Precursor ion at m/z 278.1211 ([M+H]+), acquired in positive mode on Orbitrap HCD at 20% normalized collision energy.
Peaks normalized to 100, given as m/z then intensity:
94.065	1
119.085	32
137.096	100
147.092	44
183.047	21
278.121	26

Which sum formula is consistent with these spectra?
C15H19NO2S
Candidate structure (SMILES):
Cc1cc(C)c(S(=O)(=O)n2cc(C)cc2C)c(C)c1
